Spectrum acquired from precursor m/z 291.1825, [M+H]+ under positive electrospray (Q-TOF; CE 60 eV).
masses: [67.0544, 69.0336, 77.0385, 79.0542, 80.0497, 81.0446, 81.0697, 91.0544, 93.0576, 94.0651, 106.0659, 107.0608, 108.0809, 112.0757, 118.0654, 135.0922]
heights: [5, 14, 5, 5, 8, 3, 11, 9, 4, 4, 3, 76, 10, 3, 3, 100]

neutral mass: 290.1743
formula: C15H22N4O2
fragments: 135.0922 C8H11N2+; 108.0809 C7H10N+; 107.0608 C6H7N2+; 81.0697 C6H9+; 69.0336 C4H5O+
smiles: C1CCCc2c1n[nH]c2CNC(=O)C1CC(C)CC(=O)N1
name: (2S,4S)-4-methyl-6-oxo-N-[(4,5,6,7-tetrahydro-2H-indazol-3-yl)methyl]piperidine-2-carboxamide
